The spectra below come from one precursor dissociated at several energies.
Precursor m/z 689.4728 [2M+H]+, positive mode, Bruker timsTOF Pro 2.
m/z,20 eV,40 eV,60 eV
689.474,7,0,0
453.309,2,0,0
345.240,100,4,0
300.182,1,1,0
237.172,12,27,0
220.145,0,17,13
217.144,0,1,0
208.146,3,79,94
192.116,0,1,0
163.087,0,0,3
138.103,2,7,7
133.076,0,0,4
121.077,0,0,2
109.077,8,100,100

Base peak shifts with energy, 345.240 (C18H29N6O+) first, then 109.077 (C6H9N2+) at the top of the ramp.
FORMULA	C18H28N6O
SMILES	CCN1C(=O)CCC(CNCc2c(C)n[nH]c2C)C1c1cnn(C)c1
